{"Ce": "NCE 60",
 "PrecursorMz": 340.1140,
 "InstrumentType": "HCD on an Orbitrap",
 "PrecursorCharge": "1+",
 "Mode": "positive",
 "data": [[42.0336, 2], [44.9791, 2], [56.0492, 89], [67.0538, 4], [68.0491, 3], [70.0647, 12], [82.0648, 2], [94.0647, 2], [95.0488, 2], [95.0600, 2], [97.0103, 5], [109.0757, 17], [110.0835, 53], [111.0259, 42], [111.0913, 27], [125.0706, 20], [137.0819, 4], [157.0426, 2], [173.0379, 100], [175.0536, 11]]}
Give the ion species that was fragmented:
[M+H]+
Mass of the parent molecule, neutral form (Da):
339.1075
Which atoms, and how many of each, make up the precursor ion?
C15H22N3O2S2+
Fragment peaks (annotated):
173.0379 C6H9N2O2S+, 110.0835 C6H10N2+, 56.0492 C3H6N+
What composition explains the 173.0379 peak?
C6H9N2O2S+
Going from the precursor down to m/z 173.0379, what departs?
C9H13NS
MolecularFormula:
C15H21N3O2S2
Note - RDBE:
7
Which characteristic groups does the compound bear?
sulfonamide, thiophene, pyrazole
Annotated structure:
Cc1nn(C)c(C)c1S(=O)(=O)N(CCc1cccs1)C1CC1
